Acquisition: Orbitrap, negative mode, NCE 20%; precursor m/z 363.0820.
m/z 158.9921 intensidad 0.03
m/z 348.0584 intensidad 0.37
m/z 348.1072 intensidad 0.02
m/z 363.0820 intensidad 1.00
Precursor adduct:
[M-H]-
Candidate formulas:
C17H17FN2O4S (-0.1 ppm), C14H22Cl2N4OS (+0.4 ppm), C10H17FN8O2S2 (-2.0 ppm), C16H15F2N4O2P (-2.2 ppm); 71 CHNOPSFCl formulas within 5 ppm
Which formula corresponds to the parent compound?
C17H17FN2O4S
Loss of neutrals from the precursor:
CH3 (a methyl radical) to 348.0584
Functional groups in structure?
lactam, methoxy, aniline nitrogen, sulfonamide, benzene ring, aryl fluoride
Write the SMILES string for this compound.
COc1ccc(NS(=O)(=O)c2ccccc2F)cc1N1CCCC1=O
